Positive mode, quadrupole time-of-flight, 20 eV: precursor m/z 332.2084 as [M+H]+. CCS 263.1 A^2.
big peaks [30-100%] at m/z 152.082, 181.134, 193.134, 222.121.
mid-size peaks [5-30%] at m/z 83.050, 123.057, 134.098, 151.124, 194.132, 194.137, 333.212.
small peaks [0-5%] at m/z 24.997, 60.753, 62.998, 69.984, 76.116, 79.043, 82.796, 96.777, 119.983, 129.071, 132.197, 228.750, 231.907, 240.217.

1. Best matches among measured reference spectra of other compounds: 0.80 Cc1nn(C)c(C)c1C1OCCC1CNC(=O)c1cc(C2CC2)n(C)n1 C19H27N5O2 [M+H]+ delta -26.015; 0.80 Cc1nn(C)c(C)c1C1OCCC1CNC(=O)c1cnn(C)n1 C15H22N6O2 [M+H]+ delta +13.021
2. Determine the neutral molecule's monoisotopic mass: 331.2008
3. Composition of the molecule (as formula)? C17H25N5O2
4. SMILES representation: CCc1cc(C(=O)NCC2CCOC2c2c(C)nn(C)c2C)[nH]n1
5. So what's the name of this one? 3-ethyl-N-{[(2S,3R)-2-(1,3,5-trimethyl-1H-pyrazol-4-yl)oxolan-3-yl]methyl}-1H-pyrazole-5-carboxamide
